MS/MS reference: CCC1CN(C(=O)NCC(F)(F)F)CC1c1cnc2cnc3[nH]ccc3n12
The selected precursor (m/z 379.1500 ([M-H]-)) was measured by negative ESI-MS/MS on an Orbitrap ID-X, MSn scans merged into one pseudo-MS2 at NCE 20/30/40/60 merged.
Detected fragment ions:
169.051 149 C9H5N4-
170.059 228 C9H6N4-
195.067 64 C11H7N4-
196.062 63 C10H6N5-
197.070 123 C10H7N5-
211.098 181 C12H11N4-
254.140 999 C14H16N5-
379.149 371 C17H18F3N6O-
